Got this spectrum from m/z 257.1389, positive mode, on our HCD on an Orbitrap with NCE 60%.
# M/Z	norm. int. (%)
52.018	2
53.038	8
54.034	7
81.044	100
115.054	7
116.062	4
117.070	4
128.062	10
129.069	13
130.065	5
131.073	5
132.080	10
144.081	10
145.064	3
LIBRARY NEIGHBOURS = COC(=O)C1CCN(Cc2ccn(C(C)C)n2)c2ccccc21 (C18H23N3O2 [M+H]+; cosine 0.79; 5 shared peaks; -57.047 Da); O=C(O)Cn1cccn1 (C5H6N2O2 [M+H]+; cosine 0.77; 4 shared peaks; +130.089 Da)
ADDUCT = [M+H]+
NEUTRAL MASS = 256.1324
FORMULA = C14H16N4O
PRECURSOR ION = C14H17N4O+
SMILES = NC1c2ccccc2CC1NC(=O)Cn1cccn1
